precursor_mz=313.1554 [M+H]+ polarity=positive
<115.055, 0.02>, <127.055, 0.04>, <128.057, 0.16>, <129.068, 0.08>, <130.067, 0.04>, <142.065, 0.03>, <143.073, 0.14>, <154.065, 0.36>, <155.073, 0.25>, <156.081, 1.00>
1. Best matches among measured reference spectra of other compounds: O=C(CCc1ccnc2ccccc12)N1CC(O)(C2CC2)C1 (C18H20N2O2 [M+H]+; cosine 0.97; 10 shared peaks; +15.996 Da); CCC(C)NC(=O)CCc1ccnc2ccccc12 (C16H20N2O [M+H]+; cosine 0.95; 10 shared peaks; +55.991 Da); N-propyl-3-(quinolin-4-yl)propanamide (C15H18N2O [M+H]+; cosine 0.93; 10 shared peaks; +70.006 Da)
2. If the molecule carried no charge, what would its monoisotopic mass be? 312.1474
3. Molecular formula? C18H20N2O3
4. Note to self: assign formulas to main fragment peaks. 156.081 C11H10N+; 155.073 C11H9N+; 154.065 C11H8N+; 143.073 C10H9N+; 130.067 C9H8N+; 127.055 C10H7+
5. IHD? 10
6. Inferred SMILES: c1cnc2ccccc2c1CCC(=O)N1CC(C)C(C(=O)O)C1
7. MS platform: Bruker timsTOF Pro 2
8. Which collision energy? 60 eV
9. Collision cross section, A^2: 173.7
